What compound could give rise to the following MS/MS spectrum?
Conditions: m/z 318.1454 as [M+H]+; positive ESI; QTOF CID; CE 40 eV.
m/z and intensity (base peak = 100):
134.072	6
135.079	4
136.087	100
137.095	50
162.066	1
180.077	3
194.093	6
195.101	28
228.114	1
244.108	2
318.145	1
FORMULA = C16H19N3O4
SMILES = COC(=O)C1CCc2nnc(COc3ccc(OC)cc3)n2C1
